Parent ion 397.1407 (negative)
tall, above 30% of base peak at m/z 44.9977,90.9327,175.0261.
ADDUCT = [M+HCOO]-
FORMULA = C20H20N2O4
PRECURSOR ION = C21H21N2O6-
RDBE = 12
INSTRUMENT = Orbitrap ID-X
COLLISION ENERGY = NCE 60%
